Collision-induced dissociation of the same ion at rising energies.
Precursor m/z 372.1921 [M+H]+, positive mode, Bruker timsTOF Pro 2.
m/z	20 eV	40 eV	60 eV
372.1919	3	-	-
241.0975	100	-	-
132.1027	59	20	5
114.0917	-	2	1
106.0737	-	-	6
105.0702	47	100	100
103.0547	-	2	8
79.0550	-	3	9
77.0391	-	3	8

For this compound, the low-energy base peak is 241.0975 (C14H13N2O2+) and the high-energy base peak is 105.0702 (C8H9+).
{"formula": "C20H25N3O4", "smiles": "c1cc(NC(=O)N2CC(C)OC(CO)C2)c(=O)n(Cc2ccc(C)cc2)c1"}
